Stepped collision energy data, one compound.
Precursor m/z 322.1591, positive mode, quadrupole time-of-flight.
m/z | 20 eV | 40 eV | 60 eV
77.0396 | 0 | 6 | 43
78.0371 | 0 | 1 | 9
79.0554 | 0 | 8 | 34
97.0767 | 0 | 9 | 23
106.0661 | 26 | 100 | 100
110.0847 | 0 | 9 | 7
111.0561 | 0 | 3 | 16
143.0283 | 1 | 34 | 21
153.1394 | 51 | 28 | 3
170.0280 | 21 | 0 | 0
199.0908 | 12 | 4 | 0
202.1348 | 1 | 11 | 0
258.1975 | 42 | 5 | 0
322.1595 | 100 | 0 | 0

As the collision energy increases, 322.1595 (C16H24N3O2S+) gives way to 106.0661 (C7H8N+) as the dominant ion.
1. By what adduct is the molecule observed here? [M+H]+
2. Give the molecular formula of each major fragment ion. 199.0908 C9H15N2OS+; 170.0280 C7H8NO2S+; 153.1394 C9H17N2+; 143.0283 C5H7N2OS+; 106.0661 C7H8N+; 97.0767 C5H9N2+; 77.0396 C6H5+
3. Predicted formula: C16H23N3O2S
4. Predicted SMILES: CCCCn1c(S(=O)(=O)Cc2ncccc2C)nc(C)c1C
5. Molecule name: 2-{[(1-butyl-4,5-dimethyl-1H-imidazol-2-yl)sulfonyl]methyl}-3-methylpyridine
